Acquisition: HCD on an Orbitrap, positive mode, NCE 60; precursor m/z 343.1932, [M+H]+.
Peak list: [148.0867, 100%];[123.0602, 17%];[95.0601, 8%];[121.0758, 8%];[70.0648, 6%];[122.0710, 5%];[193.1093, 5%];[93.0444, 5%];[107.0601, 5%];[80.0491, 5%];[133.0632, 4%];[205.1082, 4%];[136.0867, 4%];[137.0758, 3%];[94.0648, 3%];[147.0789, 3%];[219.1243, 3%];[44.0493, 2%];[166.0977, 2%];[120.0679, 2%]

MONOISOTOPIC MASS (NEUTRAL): 342.1856. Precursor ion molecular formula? C19H24FN4O+. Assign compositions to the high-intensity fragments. 148.0867 C8H10N3+, 123.0602 C8H8F+, 95.0601 C5H7N2+. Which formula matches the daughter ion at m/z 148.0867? C8H10N3+. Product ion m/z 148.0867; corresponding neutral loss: C11H14FNO. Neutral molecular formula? C19H23FN4O. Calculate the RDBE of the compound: 10. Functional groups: amide; aniline nitrogen; benzene ring; aryl fluoride. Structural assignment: Cc1ccc(N2CC(N(C)C(=O)CCc3ccc(F)c(C)c3)C2)nn1.
